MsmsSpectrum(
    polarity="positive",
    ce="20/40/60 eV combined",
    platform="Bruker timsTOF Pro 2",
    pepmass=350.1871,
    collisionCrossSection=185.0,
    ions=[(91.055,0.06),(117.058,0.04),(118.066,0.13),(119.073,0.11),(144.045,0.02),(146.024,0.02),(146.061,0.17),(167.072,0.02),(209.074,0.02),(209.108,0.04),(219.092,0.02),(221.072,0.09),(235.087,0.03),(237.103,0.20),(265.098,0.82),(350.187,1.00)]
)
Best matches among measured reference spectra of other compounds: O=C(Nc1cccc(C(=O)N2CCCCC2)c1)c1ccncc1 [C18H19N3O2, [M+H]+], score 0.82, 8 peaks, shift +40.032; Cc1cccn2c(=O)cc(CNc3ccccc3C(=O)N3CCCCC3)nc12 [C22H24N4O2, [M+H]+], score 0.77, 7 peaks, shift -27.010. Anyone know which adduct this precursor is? [M+H]+. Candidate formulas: C16H26F3N3S (-0.4 ppm), C12H25FN7O2P (+2.0 ppm), C21H23N3O2 (+2.3 ppm); 39 CHNOPSFCl formulas within 10 ppm. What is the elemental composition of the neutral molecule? C21H23N3O2. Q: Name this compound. 2-cyclopropyl-N-[3-(piperidine-1-carbonyl)phenyl]pyridine-4-carboxamide. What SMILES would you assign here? C(=O)(Nc1cccc(C(=O)N2CCCCC2)c1)c1ccnc(C2CC2)c1.
